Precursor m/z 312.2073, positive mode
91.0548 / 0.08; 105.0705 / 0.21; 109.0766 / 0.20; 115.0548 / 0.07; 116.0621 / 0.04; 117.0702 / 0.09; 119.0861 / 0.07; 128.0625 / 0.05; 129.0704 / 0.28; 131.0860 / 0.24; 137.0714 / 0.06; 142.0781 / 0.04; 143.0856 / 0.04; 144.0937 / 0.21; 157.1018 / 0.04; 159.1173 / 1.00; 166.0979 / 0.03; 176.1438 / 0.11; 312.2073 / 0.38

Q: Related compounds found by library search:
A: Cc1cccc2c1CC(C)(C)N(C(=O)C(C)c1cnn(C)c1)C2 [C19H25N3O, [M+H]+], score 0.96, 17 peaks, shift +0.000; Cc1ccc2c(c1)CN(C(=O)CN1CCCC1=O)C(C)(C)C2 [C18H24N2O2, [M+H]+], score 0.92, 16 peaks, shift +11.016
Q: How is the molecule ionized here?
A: [M+H]+
Q: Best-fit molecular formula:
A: C19H25N3O
Q: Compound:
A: 2-(1-methyl-1H-pyrazol-4-yl)-1-(3,3,7-trimethyl-1,2,3,4-tetrahydroisoquinolin-2-yl)propan-1-one
Q: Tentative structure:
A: C(C)(C(=O)N1Cc2cc(C)ccc2CC1(C)C)c1cnn(C)c1
Q: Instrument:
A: Bruker timsTOF Pro 2
Q: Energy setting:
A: stepped 20/40/60 eV
Q: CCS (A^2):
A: 178.4
